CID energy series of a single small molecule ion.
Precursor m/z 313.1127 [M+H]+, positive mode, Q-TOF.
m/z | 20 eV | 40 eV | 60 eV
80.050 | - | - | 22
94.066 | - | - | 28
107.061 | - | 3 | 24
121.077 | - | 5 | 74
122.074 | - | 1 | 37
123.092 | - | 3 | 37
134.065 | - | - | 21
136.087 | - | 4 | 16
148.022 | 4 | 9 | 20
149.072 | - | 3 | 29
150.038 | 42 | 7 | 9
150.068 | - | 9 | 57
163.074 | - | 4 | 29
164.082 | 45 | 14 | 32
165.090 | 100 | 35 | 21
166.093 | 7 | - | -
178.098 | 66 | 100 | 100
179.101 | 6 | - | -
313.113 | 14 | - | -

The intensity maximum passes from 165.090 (C8H11N3O+) at low energy to 178.098 (C9H12N3O+) at high energy.
{"fragments": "178.098 C9H12N3O+; 165.090 C8H11N3O+; 164.082 C8H10N3O+; 163.074 C8H9N3O+; 150.038 C8H8NS+; 149.072 C8H9N2O+; 148.022 C8H6NS+; 136.087 C7H10N3+", "formula": "C16H16N4OS", "smiles": "Cn1nc2c(cc1=O)CN(Cc1nc3ccccc3s1)CC2"}
